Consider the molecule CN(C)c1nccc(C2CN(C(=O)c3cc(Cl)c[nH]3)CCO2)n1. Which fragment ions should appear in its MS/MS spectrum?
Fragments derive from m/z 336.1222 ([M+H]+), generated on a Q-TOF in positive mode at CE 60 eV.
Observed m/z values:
#Ion m/z, RA %, ion
127.990, 100, C5H3ClNO+
136.088, 64, 
138.103, 52, C7H12N3+
124.088, 49, C6H10N3+
99.996, 33, C4H3ClN+
166.098, 31, 
153.091, 23, 
122.072, 21, 
138.067, 16, 
152.083, 14, 
154.098, 13, C7H12N3O+
95.061, 12, C5H7N2+
CCS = 181.7
